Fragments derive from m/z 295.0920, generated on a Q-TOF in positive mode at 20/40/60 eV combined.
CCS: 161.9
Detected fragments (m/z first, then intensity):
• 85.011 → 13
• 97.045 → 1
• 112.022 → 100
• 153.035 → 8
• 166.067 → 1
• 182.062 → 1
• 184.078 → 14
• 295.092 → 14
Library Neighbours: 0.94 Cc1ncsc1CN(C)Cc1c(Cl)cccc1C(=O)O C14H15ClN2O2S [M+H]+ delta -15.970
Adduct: [M+H]+
Candidate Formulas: C14H15FN2O2S (+3.0 ppm), C16H13F3O2 (-6.9 ppm), C7H18ClF2N4O2P (+7.9 ppm); 49 CHNOPSFCl formulas within 10 ppm
Formula: C14H15FN2O2S
Rdbe: 8
Smiles: Cc1ncsc1CN(C)Cc1ccc(F)cc1C(=O)O
Name: 5-fluoro-2-({methyl[(4-methyl-1,3-thiazol-5-yl)methyl]amino}methyl)benzoic acid
